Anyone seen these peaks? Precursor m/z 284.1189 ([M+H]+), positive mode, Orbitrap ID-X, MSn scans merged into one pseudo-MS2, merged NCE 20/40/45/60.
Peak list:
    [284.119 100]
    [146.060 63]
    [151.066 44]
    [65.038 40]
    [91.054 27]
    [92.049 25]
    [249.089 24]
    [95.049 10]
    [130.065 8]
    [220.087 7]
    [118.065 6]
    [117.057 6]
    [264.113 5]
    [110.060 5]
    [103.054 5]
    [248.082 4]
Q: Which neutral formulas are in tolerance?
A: C8H18FN5O3S (+0.7 ppm), C16H14FN3O (-1.6 ppm), C9H11F2N9 (+3.8 ppm), C11H23ClNO3P (+4.3 ppm); 12 CHNOPSFCl formulas within 5 ppm
Q: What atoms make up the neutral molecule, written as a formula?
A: C16H14FN3O
Q: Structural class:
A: Diazanaphthalenes / Benzodiazines
Q: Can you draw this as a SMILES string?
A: Cc1ccccc1-n1c(CF)nc2ccc(N)cc2c1=O
Q: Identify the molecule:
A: afloqualone
